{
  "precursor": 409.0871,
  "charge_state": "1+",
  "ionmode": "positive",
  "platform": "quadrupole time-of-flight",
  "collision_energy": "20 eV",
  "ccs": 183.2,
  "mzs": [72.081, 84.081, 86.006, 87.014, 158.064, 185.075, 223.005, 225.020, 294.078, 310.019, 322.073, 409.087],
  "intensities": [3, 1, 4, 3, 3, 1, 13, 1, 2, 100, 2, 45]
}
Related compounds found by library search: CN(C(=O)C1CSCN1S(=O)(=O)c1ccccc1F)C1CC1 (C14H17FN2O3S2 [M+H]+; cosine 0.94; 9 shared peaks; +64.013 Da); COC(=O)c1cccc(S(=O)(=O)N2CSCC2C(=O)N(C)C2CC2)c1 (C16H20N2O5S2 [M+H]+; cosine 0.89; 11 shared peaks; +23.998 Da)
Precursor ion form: [M+H]+
Neutral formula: C16H19F3N2O3S2
Resolved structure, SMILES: Cc1ccc(S(=O)(=O)N2CSCC2C(=O)N(C)C2CC2)cc1C(F)(F)F
Best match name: N-cyclopropyl-N-methyl-3-[4-methyl-3-(trifluoromethyl)benzenesulfonyl]-1,3-thiazolidine-4-carboxamide
